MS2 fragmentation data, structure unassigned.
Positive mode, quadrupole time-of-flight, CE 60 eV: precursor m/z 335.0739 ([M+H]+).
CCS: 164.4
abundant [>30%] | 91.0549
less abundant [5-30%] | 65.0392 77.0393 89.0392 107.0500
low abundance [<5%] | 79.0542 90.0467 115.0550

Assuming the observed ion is [M+H]+, M is 335.0739 - 1.0073 = 334.0666 Da.
Got 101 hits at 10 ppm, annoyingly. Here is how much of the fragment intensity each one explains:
C14H13F3O6 +0.6 ppm, 100%
C20H14O3S +0.8 ppm, 100%
C12H18N2O5S2 +2.7 ppm, 100%
Explained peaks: C12H18N2O5S2 ties C14H13F3O6. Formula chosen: C12H18N2O5S2 (+2.7 ppm, RDBE 5).
Main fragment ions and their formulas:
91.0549 C7H7+, loss of C5H12N2O5S2; benzyl/tropylium
90.0467 C7H6+, loss of C5H13N2O5S2
89.0392 C7H5+, loss of C5H14N2O5S2
79.0542 C6H7+, loss of C6H12N2O5S2
77.0393 C6H5+, loss of C6H14N2O5S2; phenyl
Fragment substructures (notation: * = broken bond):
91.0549 *Cc1cccc(*)c1
90.0467 *Cc1cccc(*)c1
89.0392 *Cc1cccc(*)c1
79.0542 *c1cccc(*)c1
What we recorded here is 2-{[3-(dimethylsulfamoyl)phenyl]methanesulfonyl}propanamide, with formula C12H18N2O5S2 and SMILES CC(C(N)=O)S(=O)(=O)Cc1cccc(S(=O)(=O)N(C)C)c1.
